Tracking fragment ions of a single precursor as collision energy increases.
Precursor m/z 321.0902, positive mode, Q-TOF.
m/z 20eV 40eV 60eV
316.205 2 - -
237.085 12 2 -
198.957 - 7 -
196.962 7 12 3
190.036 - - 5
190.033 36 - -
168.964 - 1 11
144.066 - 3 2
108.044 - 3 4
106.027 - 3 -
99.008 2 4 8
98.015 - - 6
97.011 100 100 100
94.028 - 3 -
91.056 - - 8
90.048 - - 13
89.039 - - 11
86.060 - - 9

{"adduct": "[M+H]+", "fragments": "237.085 C11H13N2O4+, 190.033 C10H8NOS+, 97.011 C5H5S+", "formula": "C15H16N2O4S", "smiles": "O=C(O)C1CN(C(=O)c2cccn2Cc2cccs2)CCO1"}
